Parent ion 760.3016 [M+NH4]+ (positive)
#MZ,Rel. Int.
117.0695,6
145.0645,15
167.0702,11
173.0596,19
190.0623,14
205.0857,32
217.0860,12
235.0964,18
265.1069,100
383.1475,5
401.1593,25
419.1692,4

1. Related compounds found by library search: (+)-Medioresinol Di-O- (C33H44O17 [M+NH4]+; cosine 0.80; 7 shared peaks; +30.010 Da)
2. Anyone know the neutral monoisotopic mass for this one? 742.2684
3. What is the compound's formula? C34H46O18
4. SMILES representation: COc1cc(C2OCC3C(c4cc(OC)c(OC5OC(CO)C(O)C(O)C5O)c(OC)c4)OCC23)cc(OC)c1OC1OC(CO)C(O)C(O)C1O
5. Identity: Liriodendrin
6. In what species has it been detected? Eleutherococcus senticosus, Viscum album, Kalopanax septemlobus, Sargentodoxa cuneata, among others
7. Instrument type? Orbitrap ID-X
8. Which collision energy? NCE 15/20/60 merged
